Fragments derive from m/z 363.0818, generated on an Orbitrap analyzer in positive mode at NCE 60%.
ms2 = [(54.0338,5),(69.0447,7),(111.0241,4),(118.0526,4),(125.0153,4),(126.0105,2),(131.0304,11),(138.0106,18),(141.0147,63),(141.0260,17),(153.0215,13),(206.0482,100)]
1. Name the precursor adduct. [M+H]+
2. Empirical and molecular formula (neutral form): C17H13ClF2N4O
3. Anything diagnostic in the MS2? 125.0153 = chlorobenzyl
4. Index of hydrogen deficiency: 12
5. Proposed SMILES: O=C(NCCc1nc(-c2ccc(Cl)cc2)n[nH]1)c1cc(F)cc(F)c1
